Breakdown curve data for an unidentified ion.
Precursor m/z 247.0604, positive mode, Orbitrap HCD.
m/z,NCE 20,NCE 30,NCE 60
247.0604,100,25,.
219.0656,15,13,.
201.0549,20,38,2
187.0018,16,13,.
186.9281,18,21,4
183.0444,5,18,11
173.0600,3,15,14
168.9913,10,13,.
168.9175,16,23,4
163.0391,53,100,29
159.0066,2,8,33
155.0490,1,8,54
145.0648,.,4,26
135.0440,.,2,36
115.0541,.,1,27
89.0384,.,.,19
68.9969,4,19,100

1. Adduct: [M+H]+
2. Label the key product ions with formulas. 219.0656 C12H11O4+, 201.0549 C12H9O3+, 183.0444 C12H7O2+, 135.0440 C8H7O2+, 89.0384 C7H5+
3. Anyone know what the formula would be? C13H10O5
4. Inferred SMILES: c1(C=Cc2cc(O)cc(=O)o2)ccc(O)c(O)c1
5. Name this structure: hispidin
6. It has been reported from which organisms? Inonotus hispidus, Phellinus linteus, Phaeolus schweinitzii, Inonotus baumii, among others
